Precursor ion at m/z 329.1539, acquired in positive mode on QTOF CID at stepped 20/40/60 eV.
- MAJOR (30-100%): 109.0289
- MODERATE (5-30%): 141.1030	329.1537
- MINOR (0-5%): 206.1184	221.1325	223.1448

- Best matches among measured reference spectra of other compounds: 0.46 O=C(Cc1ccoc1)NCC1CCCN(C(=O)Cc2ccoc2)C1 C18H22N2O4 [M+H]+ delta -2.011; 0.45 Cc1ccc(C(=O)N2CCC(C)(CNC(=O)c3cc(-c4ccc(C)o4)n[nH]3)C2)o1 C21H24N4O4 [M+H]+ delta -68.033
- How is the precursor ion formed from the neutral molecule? [M+H]+
- Identify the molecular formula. C15H24N2O4S
- What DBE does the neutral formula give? 5
- Canonical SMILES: Cc1occc1C(=O)N1CCCC(CNS(=O)(=O)C(C)C)C1
